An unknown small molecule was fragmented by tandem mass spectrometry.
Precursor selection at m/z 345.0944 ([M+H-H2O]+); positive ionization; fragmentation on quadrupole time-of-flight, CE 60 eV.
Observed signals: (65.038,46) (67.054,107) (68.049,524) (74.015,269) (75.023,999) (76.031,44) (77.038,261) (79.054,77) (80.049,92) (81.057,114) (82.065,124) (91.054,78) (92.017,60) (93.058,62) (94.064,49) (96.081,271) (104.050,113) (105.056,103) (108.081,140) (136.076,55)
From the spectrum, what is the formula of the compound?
C14H22N2O5S2
Identified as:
N1-{[1-(hydroxymethyl)cyclopropyl]methyl}-N1,N4,N4-trimethylbenzene-1,4-disulfonamide
Please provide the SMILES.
CN(C)S(=O)(=O)c1ccc(S(=O)(=O)N(C)CC2(CO)CC2)cc1
